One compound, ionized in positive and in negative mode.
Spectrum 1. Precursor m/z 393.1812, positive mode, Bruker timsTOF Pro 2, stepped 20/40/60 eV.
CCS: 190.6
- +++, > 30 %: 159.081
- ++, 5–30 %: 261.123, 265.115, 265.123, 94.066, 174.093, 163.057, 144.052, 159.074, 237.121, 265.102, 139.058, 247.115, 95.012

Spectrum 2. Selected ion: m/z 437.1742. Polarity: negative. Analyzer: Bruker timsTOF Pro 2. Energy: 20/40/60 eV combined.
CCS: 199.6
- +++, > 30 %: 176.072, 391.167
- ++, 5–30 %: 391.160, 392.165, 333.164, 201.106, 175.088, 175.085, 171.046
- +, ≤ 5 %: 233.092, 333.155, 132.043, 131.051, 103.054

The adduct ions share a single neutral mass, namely 392.1739 from 393.1812 as [M+H]+, 392.1760 from 437.1742 as [M+HCOO]-.
- Neutral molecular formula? C23H24N2O4
- Peak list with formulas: from the [M+HCOO]- precursor, 391.167 C23H23N2O4-, 333.164 C21H21N2O2-, 201.106 C12H13N2O-, 176.072 C10H10NO2-, 175.088 C10H11N2O-
- Identify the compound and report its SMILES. Cc1c(C(C)NC(=O)COc2cccc(N3CCCC3=O)c2)oc2ccccc12
